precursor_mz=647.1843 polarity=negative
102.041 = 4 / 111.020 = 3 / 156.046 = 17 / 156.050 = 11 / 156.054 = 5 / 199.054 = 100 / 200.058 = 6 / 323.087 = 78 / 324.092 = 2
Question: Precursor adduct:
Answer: [2M-H]-
Question: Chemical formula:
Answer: C15H17FN2O3S
Question: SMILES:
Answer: Cc1sc(=O)n(CCC(=O)NCc2ccc(O)c(F)c2)c1C
Question: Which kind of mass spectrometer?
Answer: Bruker timsTOF Pro 2
Question: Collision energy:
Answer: 20/40/60 eV combined
Question: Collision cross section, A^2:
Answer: 239.3
